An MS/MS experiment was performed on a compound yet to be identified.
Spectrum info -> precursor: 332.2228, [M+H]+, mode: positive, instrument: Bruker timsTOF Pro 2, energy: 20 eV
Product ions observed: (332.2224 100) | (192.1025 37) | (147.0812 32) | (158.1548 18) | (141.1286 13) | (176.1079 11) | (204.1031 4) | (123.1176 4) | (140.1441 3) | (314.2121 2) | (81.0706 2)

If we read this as [M+H]+, the neutral should be 332.2228 - 1.0073 = 331.2155 Da.
Only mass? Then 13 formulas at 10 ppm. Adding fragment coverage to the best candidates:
C13H29N7OS +0.3 ppm, 66%
C20H29NO3 +2.4 ppm, 100%
C15H30ClN5O +4.9 ppm, 66%
C14H30N5O2P +5.5 ppm, 34%
C13H26FN7O2 +7.0 ppm, 34%
Fragment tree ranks C20H29NO3 first (+2.4 ppm, RDBE 7).
The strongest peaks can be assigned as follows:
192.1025 C11H14NO2+, loss of C9H16O
176.1079 C11H14NO+, loss of C9H16O2
158.1548 C9H20NO+, loss of C11H10O2
147.0812 C10H11O+, loss of C10H19NO2
141.1286 C9H17O+, loss of C11H13NO2
Interpreted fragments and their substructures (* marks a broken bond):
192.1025 *NC(=O)C1CCc2ccc(OC)cc21
176.1079 *CNC(=O)C1CCc2ccc(*)cc21
158.1548 *NCC1CCCOC1C(C)C
147.0812 *C1CCc2ccc(OC)cc21
Result: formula C20H29NO3, SMILES COc1ccc2c(c1)C(C(=O)NCC1CCCOC1C(C)C)CC2
